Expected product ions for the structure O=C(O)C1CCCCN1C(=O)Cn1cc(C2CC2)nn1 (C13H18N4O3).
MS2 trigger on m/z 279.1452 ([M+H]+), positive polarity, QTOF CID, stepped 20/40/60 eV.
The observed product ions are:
mz: 82.0654; y: 0.05; ion: C5H8N+,
mz: 84.0814; y: 0.29; ion: C5H10N+,
mz: 94.0657; y: 0.05; ion: C6H8N+,
mz: 110.0720; y: 0.11; ion: C5H8N3+,
mz: 112.0763; y: 0.16; ion: C6H10NO+,
mz: 114.0919; y: 0.05; ion: C6H12NO+,
mz: 128.0714; y: 0.03; ion: C6H10NO2+,
mz: 130.0869; y: 0.03; ion: C6H12NO2+,
mz: 142.0871; y: 0.08; ion: C7H12NO2+,
mz: 168.0774; y: 0.03,
mz: 170.0820; y: 0.05; ion: C8H12NO3+,
mz: 205.1344; y: 0.06,
mz: 223.1087; y: 0.03,
mz: 251.1392; y: 0.02,
mz: 279.1454; y: 1.00; ion: C13H19N4O3+
Collision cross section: 167.6
